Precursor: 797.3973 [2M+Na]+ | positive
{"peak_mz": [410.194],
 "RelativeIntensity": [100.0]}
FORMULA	C22H29NO5
FRAGMENTS	410.194 C22H29NNaO5+
INSTRUMENT	Bruker timsTOF Pro 2
COLLISION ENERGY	40 eV
CCS	273.6
